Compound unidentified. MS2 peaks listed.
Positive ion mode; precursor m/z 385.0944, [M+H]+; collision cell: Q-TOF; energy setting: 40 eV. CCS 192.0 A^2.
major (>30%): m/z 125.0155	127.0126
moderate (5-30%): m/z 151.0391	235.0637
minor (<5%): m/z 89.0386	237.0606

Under [M+H]+, neutral M equals 385.0944 - 1.0073 = 384.0871 Da.
Mass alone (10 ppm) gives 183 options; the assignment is C20H17ClN2O4, error -1.5 ppm, RDBE 13.
Sub-formulas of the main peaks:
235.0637 C12H12ClN2O+, loss of C8H6O3
151.0391 C8H7O3+, loss of C12H11ClN2O
125.0155 C7H6Cl+, loss of C13H12N2O4; chlorobenzyl
The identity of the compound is COc1ccc(C(=O)Nc2ccc(=O)n(Cc3ccccc3Cl)c2)c(O)c1, formula C20H17ClN2O4.
